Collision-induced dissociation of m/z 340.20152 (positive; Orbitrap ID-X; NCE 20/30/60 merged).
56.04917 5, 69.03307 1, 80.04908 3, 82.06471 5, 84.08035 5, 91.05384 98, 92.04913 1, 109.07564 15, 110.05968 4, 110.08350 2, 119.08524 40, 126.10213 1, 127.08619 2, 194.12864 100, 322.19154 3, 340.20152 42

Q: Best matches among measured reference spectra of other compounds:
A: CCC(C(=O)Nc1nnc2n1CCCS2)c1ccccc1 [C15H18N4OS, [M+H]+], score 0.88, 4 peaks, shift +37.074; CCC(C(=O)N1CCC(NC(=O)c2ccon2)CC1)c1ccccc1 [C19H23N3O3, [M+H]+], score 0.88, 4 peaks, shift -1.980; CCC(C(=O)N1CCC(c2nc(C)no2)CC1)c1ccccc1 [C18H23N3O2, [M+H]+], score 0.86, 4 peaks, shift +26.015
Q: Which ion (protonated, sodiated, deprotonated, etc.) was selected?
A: [M+H]+
Q: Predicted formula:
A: C20H25N3O2
Q: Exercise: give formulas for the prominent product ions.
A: 194.12864 C10H16N3O+, 119.08524 C9H11+, 91.05384 C7H7+
Q: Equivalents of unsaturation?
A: 10
Q: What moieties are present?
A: amide; benzene ring; piperidine
Q: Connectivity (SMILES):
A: CCC(C(=O)N1CCC(c2nnc(C3CC3)o2)CC1)c1ccccc1
